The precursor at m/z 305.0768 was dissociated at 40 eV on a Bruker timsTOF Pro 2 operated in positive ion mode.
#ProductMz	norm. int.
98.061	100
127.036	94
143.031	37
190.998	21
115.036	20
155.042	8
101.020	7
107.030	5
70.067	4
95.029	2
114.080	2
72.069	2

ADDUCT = [M+H]+
FORMULA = C12H14F2N2O3S
SMILES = Cc1cc(F)c(S(=O)(=O)NC2CC(=O)N(C)C2)cc1F
